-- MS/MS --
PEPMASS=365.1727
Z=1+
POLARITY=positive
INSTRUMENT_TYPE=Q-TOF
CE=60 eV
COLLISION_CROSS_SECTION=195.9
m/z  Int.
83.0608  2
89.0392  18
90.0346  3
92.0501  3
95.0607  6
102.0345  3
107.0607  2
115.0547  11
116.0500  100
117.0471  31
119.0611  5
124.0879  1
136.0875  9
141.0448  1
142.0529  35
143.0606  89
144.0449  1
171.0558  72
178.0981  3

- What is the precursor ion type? [M+H]+
- Which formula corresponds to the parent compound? C19H20N6O2
- Tentative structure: Cn1nccc1C1NC(=O)CCC1NC(=O)c1ccc(-n2cccn2)cc1
- Name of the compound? N-[(2R,3R)-2-(1-methyl-1H-pyrazol-5-yl)-6-oxopiperidin-3-yl]-4-(1H-pyrazol-1-yl)benzamide
